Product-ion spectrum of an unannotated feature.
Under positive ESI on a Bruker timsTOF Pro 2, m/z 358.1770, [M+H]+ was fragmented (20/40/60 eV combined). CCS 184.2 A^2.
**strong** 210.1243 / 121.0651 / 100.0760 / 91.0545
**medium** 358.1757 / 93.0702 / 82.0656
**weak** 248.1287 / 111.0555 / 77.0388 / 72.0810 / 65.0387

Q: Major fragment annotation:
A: 210.1243 C10H16N3O2+, 121.0651 C8H9O+, 100.0760 C5H10NO+, 93.0702 C7H9+, 91.0545 C7H7+, 82.0656 C5H8N+
Q: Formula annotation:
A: C19H23N3O4
Q: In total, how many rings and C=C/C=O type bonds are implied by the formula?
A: 10
Q: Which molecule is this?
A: 1-[(2R,3S)-3-(3-cyclopropyl-1,2,4-oxadiazol-5-yl)-2-methylmorpholin-4-yl]-2-(2-methoxyphenyl)ethan-1-one
Q: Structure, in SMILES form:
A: COc1ccccc1CC(=O)N1CCOC(C)C1c1nc(C2CC2)no1
